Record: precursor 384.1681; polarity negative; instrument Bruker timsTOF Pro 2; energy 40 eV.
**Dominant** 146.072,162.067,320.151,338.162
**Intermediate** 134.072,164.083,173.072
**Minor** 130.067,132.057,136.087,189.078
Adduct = [M+HCOO]-
Fragments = 338.162 C18H20N5O2-; 320.151 C18H18N5O-; 164.083 C8H10N3O-; 162.067 C8H8N3O-; 146.072 C8H8N3-
Formula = C18H21N5O2
Rdbe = 11
Smiles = Cn1cc(C(=O)NCC2CC(c3nnc[nH]3)CC2O)c2ccccc21
